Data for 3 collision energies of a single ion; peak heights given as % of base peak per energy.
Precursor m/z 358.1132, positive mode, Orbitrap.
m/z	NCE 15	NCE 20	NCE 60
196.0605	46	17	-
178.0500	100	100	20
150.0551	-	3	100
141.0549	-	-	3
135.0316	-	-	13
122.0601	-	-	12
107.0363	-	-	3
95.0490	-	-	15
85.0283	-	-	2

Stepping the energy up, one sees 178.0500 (C9H8NO3+) lose its lead to 150.0551 (C8H8NO2+).
Q: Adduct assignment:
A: [M+H]+
Q: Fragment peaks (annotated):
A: 196.0605 C9H10NO4+; 178.0500 C9H8NO3+; 150.0551 C8H8NO2+; 135.0316 C7H5NO2+; 122.0601 C7H8NO+; 95.0490 C6H7O+
Q: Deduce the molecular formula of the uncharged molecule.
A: C15H19NO9
Q: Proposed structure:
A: C1(CO)OC(OC2Oc3cc(OC)ccc3NC2=O)C(O)C(O)C1O
Q: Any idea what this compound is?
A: (2S,3R,4S,5S,6R)-2-[[(2R)-3-hydroxy-7-methoxy-2H-1,4-benzoxazin-2-yl]oxy]-6-(hydroxymethyl)oxane-3,4,5-triol
